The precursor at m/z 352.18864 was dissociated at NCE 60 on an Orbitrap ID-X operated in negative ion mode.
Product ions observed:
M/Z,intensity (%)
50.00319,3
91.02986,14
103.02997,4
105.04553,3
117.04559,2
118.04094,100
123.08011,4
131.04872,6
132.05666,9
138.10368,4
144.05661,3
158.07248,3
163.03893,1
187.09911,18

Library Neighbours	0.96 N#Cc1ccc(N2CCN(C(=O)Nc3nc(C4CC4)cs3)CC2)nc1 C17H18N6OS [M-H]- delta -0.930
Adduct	[M-H]-
Formula	C18H23N7O
Fragments	187.09911 C10H11N4-; 132.05666 C7H6N3-; 131.04872 C7H5N3-; 118.04094 C6H4N3-; 91.02986 C5H3N2-
Groups	nitrile; urea; pyridine; piperazine; pyrazole
Smiles	c1cc(N2CCN(C(=O)Nc3cc(CCC)nn3C)CC2)ncc1C#N
